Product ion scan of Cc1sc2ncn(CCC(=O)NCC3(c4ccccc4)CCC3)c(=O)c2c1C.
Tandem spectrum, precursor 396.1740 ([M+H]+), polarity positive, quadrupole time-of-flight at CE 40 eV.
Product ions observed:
72.0452 (6, C3H6NO+), 91.0551 (56, C7H7+), 117.0706 (4, C9H9+), 134.0975 (3, C9H12N+), 145.1021 (28, C11H13+), 162.1282 (2, C11H16N+), 181.0435 (100, C8H9N2OS+), 188.1075 (3, C12H14NO+), 216.1390 (12, C14H18NO+), 235.0544 (56)
CCS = 189.4
